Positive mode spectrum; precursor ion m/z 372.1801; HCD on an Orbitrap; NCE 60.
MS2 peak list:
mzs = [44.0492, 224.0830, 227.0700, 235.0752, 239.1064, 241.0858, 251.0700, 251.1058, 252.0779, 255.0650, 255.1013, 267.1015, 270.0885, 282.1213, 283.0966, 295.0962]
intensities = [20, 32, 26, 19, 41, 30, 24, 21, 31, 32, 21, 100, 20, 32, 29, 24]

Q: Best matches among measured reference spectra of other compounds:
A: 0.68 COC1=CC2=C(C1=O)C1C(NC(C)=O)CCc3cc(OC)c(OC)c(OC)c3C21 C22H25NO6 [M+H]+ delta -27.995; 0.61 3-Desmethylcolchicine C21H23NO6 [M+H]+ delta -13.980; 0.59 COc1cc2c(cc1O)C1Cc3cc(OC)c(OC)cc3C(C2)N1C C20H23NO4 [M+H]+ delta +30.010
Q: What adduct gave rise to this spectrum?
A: [M+H]+
Q: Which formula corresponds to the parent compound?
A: C21H25NO5
Q: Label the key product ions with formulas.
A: 295.0962 C18H15O4+; 283.0966 C17H15O4+; 267.1015 C17H15O3+; 255.0650 C15H11O4+; 252.0779 C16H12O3+; 241.0858 C15H13O3+; 239.1064 C16H15O2+; 224.0830 C15H12O2+
Q: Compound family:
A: Tropones
Q: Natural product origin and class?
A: Alkaloids / Tyrosine alkaloids
Q: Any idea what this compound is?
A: Demecolcine
Q: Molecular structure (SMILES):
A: CNC1CCc2cc(OC)c(OC)c(OC)c2-c2ccc(OC)c(=O)cc21
